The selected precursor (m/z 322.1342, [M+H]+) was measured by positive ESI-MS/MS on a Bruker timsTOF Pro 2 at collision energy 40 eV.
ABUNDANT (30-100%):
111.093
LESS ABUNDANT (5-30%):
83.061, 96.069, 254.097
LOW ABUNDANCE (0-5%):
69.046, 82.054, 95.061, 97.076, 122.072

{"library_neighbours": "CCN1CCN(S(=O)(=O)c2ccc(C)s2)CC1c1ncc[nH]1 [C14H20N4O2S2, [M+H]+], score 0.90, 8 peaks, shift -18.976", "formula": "C14H19N5O2S", "fragments": "254.097 C11H16N3O2S+, 111.093 C6H11N2+, 96.069 C5H8N2+, 83.061 C4H7N2+, 69.046 C3H5N2+", "rdbe": "8", "groups": "tertiary amine, sulfonamide, pyridine, piperazine, imidazole", "smiles": "N1(CC)CCN(S(=O)(=O)c2cccnc2)CC1c1ncc[nH]1", "name": "1-ethyl-2-(1H-imidazol-2-yl)-4-(pyridine-3-sulfonyl)piperazine"}
